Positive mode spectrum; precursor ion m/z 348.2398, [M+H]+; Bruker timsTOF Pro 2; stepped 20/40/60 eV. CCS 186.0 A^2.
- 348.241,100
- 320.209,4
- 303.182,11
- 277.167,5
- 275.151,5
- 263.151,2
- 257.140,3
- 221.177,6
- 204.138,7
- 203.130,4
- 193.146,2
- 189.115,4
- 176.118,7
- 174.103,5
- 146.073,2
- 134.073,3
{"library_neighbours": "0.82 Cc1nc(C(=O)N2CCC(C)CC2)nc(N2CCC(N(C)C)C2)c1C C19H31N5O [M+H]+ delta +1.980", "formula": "C18H29N5O2", "precursor_ion": "C18H30N5O2+", "fragments": "303.182 C16H23N4O2+, 221.177 C12H21N4+, 176.118 C10H14N3+", "smiles": "Cc1nc(C(=O)N2CCC(O)CC2)nc(N2CCC(N(C)C)C2)c1C", "name": "1-{4-[(3R)-3-(dimethylamino)pyrrolidin-1-yl]-5,6-dimethylpyrimidine-2-carbonyl}piperidin-4-ol"}
